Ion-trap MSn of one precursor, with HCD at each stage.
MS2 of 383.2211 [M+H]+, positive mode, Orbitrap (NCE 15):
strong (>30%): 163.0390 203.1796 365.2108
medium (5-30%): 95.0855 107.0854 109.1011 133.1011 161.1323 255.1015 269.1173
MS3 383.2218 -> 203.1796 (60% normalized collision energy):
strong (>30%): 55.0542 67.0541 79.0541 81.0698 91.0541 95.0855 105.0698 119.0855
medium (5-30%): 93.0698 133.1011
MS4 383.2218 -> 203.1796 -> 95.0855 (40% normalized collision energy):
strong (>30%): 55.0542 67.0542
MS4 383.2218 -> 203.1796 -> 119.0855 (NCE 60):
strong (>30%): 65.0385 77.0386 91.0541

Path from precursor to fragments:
C24H31O4+ -(C9H8O4)-> C15H23+ -(C8H12)-> C7H11+
C24H31O4+ -(C9H8O4)-> C15H23+ -(C6H12)-> C9H11+
formula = C24H30O4
np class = Shikimates and Phenylpropanoids > Coumarins
smiles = CC1=CCC2C(C)(C)C(O)CCC2(C)C1COc1ccc2ccc(=O)oc2c1
name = (3'alpha,5'alpha,9'xi,10'beta)-O-(3-Hydroxy-7-drimen-11-yl)umbelliferone
main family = Apiaceae
